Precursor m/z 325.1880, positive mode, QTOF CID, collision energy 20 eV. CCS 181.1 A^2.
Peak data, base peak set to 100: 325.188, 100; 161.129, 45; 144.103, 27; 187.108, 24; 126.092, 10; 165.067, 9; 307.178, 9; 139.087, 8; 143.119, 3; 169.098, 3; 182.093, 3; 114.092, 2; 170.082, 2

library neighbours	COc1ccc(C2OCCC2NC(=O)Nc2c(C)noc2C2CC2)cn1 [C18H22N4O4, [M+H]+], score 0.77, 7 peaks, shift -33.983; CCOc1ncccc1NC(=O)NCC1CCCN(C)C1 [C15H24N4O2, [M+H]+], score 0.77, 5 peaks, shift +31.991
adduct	[M+H]+
formula	C15H24N4O4
precursor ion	C15H25N4O4+
fragments	187.108 C8H15N2O3+, 165.067 C8H9N2O2+, 161.129 C7H17N2O2+, 144.103 C7H14NO2+, 126.092 C7H12NO+
smiles	O(C)c1ccc(NC(=O)NCC2(CO)COCC(C)N2)c(C)n1
